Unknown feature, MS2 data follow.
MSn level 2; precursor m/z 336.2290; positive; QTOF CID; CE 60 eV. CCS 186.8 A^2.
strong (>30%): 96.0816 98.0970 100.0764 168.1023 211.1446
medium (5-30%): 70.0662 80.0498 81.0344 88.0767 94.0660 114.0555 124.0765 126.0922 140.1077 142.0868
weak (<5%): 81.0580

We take [M+H]+, so the intact neutral weighs 336.2290 - 1.0073 = 335.2217 Da.
Within 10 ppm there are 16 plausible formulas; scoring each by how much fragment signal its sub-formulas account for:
C11H29N9OS +0.4 ppm, 95%
C18H29N3O3 +2.5 ppm, 100%
C12H30N7O2P +5.6 ppm, 100%
C11H26FN9O2 +7.1 ppm, 100%
C13H27F2N7O -8.3 ppm, 94%
Rather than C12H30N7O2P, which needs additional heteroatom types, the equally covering C18H29N3O3 is selected (+2.5 ppm, RDBE 6).
Which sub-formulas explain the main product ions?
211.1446 C11H19N2O2+, loss of C7H11NO
168.1023 C9H14NO2+, loss of C9H16N2O
100.0764 C5H10NO+, loss of C13H20N2O2; methylene-morpholinium
98.0970 C6H12N+, loss of C12H18N2O3
96.0816 C6H10N+, loss of C12H20N2O3
Candidate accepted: CC(C)(C)c1cnc(CN2CCCC(C(=O)N3CCOCC3)C2)o1, C18H29N3O3.
